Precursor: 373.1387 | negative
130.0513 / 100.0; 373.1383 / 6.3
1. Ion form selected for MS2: [M-H]-
2. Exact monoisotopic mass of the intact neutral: 374.1453
3. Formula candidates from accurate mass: C17H21F3N2O4 (+1.7 ppm), C14H25F3N2O4S (-7.3 ppm), C20H23ClF4 (+9.4 ppm); 102 CHNOPSFCl formulas within 10 ppm
4. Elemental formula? C17H21F3N2O4
5. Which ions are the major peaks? 130.0513 C5H8NO3-
6. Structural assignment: CC(C)C(NC(=O)N1CCOC(C(=O)O)C1)c1ccc(C(F)(F)F)cc1
7. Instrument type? Bruker timsTOF Pro 2
8. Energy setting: stepped 20/40/60 eV
9. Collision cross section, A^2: 194.0
